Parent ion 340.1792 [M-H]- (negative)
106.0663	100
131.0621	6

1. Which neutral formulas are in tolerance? C14H31NO6S (-2.1 ppm), C18H23N5O2 (+3.8 ppm), C14H28FNO7 (+4.4 ppm), C14H29ClFN3O3 (-4.9 ppm); 30 CHNOPSFCl formulas within 10 ppm
2. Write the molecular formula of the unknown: C18H23N5O2
3. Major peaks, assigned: 131.0621 C8H7N2-; 106.0663 C7H8N-
4. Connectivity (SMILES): CN1C(=O)CCC(NC(=O)c2cc[nH]c2C2CC2)C1c1nccn1C
5. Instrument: Bruker timsTOF Pro 2
6. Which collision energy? 60 eV
7. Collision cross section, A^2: 185.2
